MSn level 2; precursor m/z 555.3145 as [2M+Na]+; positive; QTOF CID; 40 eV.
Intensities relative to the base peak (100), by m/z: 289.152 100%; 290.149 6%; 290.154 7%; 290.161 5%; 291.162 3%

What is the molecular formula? C14H22N2O3. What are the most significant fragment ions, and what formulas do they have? 289.152 C14H22N2NaO3+.
